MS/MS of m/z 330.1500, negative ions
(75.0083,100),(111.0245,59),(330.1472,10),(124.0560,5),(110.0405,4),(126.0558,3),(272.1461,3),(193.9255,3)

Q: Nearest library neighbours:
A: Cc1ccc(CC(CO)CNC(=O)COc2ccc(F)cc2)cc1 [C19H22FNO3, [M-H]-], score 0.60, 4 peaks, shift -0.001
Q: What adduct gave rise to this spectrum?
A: [M-H]-
Q: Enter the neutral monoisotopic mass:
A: 331.1584
Q: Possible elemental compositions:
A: C14H25N3O4S (+2.1 ppm), C19H22FNO3 (-3.3 ppm), C17H21F4NO (+4.1 ppm); 21 CHNOPSFCl formulas within 5 ppm
Q: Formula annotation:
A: C19H22FNO3
Q: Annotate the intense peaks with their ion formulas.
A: 126.0558 C6H8NO2-; 124.0560 C7H7FN-
Q: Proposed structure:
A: CC(O)(CCc1ccccc1)CNC(=O)COc1ccc(F)cc1
Q: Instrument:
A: Orbitrap ID-X
Q: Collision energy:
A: merged NCE 15/20/60
